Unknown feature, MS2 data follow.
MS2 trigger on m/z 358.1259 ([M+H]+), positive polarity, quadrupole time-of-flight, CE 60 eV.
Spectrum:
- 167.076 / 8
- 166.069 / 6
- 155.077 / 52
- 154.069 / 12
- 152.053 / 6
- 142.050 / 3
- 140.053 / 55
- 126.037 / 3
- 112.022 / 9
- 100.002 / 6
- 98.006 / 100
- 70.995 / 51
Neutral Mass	357.1181
Precursor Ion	C15H24N3O3S2+
Fragments	155.077 C8H13NS+; 154.069 C8H12NS+; 152.053 C8H10NS+; 140.053 C7H10NS+; 98.006 C4H4NS+
Formula	C15H23N3O3S2
Rdbe	6
Groups	sulfone; thiazole
Smiles	CC(C)c1noc(C(C)S(=O)(=O)Cc2csc(C(C)(C)C)n2)n1
